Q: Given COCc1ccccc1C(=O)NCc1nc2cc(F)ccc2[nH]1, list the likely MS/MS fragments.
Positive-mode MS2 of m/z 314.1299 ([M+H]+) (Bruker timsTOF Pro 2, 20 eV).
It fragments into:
149.0603 <100> C9H9O2+,
314.1312 <18> C17H17FN3O2+,
282.1047 <17> C16H13FN3O+,
134.0605 <13> C8H8NO+,
119.0496 <2> C8H7O+
